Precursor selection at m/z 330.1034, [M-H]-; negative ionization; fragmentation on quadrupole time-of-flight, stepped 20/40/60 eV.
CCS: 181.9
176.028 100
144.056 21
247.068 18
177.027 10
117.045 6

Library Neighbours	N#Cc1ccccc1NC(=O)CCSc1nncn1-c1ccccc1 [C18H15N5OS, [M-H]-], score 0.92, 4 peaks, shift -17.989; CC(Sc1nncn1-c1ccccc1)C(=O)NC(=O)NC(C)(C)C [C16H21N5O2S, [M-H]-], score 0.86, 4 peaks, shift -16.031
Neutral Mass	331.1103
Candidate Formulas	C15H17N5O2S (+1.1 ppm), C9H22ClN5O4S (+7.8 ppm), C12H21N5O2S2 (-9.0 ppm), C15H22FNO2S2 (+9.3 ppm); 58 CHNOPSFCl formulas within 10 ppm
Formula	C15H17N5O2S
Fragments	247.068 C11H11N4OS-; 176.028 C8H6N3S-
Rdbe	10
Name	3-cyclopropyl-1-{2-[(4-phenyl-4H-1,2,4-triazol-3-yl)sulfanyl]propanoyl}urea
Smiles	CC(Sc1nncn1-c1ccccc1)C(=O)NC(=O)NC1CC1
